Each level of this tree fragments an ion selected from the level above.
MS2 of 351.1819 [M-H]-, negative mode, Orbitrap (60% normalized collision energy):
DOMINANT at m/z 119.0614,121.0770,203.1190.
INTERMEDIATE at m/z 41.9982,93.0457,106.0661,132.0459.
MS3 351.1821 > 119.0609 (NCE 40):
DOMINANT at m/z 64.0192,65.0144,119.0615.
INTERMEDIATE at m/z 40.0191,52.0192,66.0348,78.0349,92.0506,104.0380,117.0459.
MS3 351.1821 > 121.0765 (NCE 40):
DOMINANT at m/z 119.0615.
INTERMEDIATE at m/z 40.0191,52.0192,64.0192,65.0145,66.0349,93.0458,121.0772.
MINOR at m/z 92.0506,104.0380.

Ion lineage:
C20H23N4O2- -(C13H16N2O2)-> C7H7N2-
C20H23N4O2- -(C13H14N2O2)-> C7H9N2-
1. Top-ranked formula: C20H24N4O2
2. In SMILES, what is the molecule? Cc1ccc(C(=O)NCC2CC2)cc1NC(=O)c1cnn2c1CCCC2
